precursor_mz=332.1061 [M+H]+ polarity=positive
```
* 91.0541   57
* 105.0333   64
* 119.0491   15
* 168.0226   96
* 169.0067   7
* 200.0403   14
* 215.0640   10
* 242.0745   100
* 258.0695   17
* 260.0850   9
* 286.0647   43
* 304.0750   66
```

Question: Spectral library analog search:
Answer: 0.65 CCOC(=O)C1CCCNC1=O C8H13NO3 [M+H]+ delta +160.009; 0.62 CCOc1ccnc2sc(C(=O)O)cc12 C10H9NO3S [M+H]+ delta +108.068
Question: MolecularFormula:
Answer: C16H17N3O3S
Question: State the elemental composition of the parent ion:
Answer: C16H18N3O3S+
Question: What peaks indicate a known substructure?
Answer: 105.0333 = benzoyl
Question: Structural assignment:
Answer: CSc1ncc(C(=O)OCC)c(NCC(=O)c2ccccc2)n1
Question: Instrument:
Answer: Orbitrap ID-X
Question: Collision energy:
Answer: NCE 45%
